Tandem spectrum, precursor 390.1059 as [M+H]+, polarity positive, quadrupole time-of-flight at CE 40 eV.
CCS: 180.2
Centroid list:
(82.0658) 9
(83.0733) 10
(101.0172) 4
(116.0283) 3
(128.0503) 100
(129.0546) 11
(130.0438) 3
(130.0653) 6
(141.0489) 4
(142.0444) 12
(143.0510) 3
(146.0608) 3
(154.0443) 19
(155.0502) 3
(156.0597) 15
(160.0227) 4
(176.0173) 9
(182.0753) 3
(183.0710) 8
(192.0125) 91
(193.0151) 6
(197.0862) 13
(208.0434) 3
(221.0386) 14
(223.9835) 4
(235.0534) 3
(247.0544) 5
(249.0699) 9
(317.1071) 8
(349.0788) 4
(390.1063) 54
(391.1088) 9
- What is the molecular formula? C17H19N5O2S2
- Structure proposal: Cc1nsc(N2CCCN(S(=O)(=O)c3cccc4cccnc34)CC2)n1
- Identified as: 8-{[4-(3-methyl-1,2,4-thiadiazol-5-yl)-1,4-diazepan-1-yl]sulfonyl}quinoline
